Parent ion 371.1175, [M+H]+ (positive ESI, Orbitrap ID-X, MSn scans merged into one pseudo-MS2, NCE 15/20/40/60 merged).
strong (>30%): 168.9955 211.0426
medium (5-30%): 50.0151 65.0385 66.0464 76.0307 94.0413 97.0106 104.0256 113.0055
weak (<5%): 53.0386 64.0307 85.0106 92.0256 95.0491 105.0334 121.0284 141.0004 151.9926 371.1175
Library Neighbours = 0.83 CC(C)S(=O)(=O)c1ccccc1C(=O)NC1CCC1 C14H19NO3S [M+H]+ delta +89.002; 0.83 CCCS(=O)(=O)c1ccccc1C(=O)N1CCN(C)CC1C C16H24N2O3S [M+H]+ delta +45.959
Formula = C18H18N4O3S
Fragments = 211.0426 C10H11O3S+; 168.9955 C7H5O3S+; 141.0004 C6H5O2S+; 113.0055 C5H5OS+; 104.0256 C7H4O+; 97.0106 C5H5S+; 76.0307 C6H4+
Groups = amide, sulfone, benzene ring
Smiles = CC(C)S(=O)(=O)c1ccccc1C(=O)Nc1cccc(-c2ncn[nH]2)c1
